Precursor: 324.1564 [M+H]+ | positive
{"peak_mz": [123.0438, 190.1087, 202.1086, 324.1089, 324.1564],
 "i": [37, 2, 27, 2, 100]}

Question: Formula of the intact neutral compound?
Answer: C16H17N7O
Question: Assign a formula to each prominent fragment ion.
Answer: 202.1086 C10H12N5+
Question: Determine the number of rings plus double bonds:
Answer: 12
Question: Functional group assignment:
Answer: amide, pyridine, pyrrolidine
Question: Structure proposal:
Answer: O=C(NCc1nnc2ccc(N3CCCC3)nn12)c1ccncc1
Question: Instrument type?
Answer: Orbitrap ID-X
Question: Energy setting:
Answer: NCE 20
